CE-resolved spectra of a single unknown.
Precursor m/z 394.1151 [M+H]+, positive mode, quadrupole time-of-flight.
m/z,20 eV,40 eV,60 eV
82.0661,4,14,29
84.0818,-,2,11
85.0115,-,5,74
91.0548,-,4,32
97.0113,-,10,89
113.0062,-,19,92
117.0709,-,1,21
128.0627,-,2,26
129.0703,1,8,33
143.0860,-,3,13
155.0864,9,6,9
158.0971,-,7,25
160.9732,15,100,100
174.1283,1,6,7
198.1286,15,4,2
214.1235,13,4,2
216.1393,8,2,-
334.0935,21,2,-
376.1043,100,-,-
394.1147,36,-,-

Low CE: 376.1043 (C19H22NO3S2+) most intense. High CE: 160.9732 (C5H5O2S2+) most intense.
- What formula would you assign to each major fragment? 376.1043 C19H22NO3S2+; 334.0935 C17H20NO2S2+; 214.1235 C14H16NO+; 198.1286 C14H16N+; 160.9732 C5H5O2S2+; 158.0971 C11H12N+; 143.0860 C11H11+; 129.0703 C10H9+
- State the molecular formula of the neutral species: C19H23NO4S2
- Candidate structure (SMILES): Cc1ccsc1S(=O)(=O)N1CCC(C(CC(=O)O)c2ccccc2)CC1
